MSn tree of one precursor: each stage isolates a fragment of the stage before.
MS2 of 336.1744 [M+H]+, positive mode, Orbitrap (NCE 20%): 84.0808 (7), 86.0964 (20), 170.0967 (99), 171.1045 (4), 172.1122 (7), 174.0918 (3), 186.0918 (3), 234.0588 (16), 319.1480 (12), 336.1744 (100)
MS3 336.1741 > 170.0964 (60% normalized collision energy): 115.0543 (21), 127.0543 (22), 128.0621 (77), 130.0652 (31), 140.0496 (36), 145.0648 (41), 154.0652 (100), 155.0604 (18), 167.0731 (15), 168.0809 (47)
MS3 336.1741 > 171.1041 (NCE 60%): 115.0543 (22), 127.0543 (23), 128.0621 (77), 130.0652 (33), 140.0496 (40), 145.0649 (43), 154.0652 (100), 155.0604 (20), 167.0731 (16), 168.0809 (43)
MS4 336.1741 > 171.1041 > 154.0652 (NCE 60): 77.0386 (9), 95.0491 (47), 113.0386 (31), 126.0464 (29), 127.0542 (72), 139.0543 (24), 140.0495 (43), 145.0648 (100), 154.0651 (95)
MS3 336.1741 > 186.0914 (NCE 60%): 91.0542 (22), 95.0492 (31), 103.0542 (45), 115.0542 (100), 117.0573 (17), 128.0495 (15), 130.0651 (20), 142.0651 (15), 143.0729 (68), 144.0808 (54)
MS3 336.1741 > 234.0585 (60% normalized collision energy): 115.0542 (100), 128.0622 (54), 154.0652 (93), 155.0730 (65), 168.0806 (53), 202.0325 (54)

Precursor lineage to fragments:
C17H26N3O2S+ -(C5H14N2O2S)-> C12H12N+
C17H26N3O2S+ -(C5H13N2O2S)-> C12H13N+ -(CH5)-> C11H8N+
C17H26N3O2S+ -(C5H14N2)-> C12H12NO2S+
{"formula": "C17H25N3O2S", "smiles": "c12cccc(N(C)C)c1cccc2S(=O)(=O)NCCCCCN", "name": "Dansylcadaverine"}
